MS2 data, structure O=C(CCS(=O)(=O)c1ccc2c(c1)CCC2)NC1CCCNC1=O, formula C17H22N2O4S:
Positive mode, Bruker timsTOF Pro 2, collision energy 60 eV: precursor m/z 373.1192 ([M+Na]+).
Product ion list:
mass/charge = 135.053, 121.051, 191.076, 191.079, 165.039, 137.056, 141.011, 194.099
Relative intensity = 100, 24, 8, 8, 7, 7, 7, 7
